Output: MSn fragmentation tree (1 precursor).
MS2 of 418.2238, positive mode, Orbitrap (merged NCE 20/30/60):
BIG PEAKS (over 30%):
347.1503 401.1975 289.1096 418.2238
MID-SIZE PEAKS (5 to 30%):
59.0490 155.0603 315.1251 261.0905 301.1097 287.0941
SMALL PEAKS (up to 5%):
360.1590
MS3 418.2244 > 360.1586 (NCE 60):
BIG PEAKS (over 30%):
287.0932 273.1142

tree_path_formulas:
C24H28N5O2+ -(C3H8N)-> C21H20N4O2+
Adduct: [M+H]+
Formula: C24H27N5O2
Smiles: COCCOc1ccc2c(c1)ncn2-c1ccc2cccc(N3CCC(N)CC3)c2n1
